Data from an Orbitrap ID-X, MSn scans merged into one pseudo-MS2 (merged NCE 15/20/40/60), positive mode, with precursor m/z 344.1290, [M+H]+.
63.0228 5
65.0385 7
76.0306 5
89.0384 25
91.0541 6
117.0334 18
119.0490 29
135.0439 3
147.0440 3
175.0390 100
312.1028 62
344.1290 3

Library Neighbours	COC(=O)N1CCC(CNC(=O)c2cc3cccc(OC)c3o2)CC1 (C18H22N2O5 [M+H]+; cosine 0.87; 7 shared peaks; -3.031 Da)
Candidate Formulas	C9H16F3N7O4 (+0.4 ppm), C19H18FNO4 (-0.8 ppm), C14H18F5NO3 (+3.0 ppm), C16H19F2NO5 (-4.1 ppm), C12H15F6N5 (-4.2 ppm); 34 CHNOPSFCl formulas within 5 ppm
Formula	C19H18FNO4
Fragments	312.1028 C18H15FNO3+, 175.0390 C10H7O3+, 135.0439 C8H7O2+, 119.0490 C8H7O+, 117.0334 C8H5O+, 91.0541 C7H7+, 89.0384 C7H5+, 76.0306 C6H4+
Diagnostic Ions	91.0541 = benzyl/tropylium
Smiles	COc1cccc2cc(C(=O)NCC(OC)c3cccc(F)c3)oc12
